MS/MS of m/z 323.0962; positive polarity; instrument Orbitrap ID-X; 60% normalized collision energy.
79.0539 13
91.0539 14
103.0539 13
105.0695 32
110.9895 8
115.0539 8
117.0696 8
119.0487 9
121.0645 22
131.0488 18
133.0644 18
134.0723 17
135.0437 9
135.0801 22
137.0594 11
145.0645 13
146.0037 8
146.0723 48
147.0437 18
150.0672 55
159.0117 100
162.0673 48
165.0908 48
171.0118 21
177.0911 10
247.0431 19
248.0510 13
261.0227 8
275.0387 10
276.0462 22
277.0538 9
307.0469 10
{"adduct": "[M+H]+", "formula": "C16H16ClFN2O2", "smiles": "C1CN(c2ncc(Cl)cc2F)Cc2cc(OC)c(OC)cc21", "name": "2-(5-chloro-3-fluoropyridin-2-yl)-6,7-dimethoxy-1,2,3,4-tetrahydroisoquinoline"}
